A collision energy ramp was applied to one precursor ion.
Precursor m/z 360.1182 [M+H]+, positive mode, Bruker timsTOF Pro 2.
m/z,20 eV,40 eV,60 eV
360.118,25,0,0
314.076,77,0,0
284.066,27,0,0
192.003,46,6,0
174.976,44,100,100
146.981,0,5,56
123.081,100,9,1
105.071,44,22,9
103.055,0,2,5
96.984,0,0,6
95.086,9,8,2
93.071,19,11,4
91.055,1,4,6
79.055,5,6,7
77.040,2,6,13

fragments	314.076 C15H15ClF2NO2+; 284.066 C14H13ClF2NO+; 192.003 C7H5ClF2NO+; 174.976 C7H2ClF2O+; 146.981 C6H2ClF2+
formula	C17H20ClF2NO3
smiles	CCOC1CC(NC(=O)c2cc(F)c(Cl)cc2F)C12CCOCC2
